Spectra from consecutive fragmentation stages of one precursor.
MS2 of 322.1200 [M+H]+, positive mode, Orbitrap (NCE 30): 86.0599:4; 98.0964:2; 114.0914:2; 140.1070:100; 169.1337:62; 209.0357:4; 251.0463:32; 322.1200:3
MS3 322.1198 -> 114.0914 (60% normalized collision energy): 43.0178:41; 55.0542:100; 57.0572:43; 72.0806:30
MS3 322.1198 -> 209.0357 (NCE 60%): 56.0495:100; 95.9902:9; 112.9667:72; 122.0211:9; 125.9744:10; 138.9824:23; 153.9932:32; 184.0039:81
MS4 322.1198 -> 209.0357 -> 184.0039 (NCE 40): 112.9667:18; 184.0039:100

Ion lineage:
C13H19F3N3OS+ -(C7H7F3N2S)-> C6H12NO+
C13H19F3N3OS+ -(C6H11NO)-> C7H8F3N2S+
Question: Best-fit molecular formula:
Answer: C13H18F3N3OS
Question: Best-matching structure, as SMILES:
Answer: CC(=O)N1CCN(Cc2ncc(C(F)(F)F)s2)C(C)(C)C1
